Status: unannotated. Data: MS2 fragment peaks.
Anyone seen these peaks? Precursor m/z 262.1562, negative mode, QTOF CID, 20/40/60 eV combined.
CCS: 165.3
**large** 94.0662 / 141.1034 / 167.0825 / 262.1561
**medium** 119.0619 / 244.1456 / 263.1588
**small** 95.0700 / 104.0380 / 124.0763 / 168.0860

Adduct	[M-H]-
Fragments	244.1456 C14H18N3O-; 167.0825 C8H11N2O2-; 141.1034 C7H13N2O-; 119.0619 C7H7N2-; 94.0662 C6H8N-
Neutral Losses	H2O (water) to 244.1456
Formula	C14H21N3O2
Rdbe	6
Groups	amide
Smiles	CCc1[nH]ccc1C(=O)NC1(C(N)=O)CCCCC1
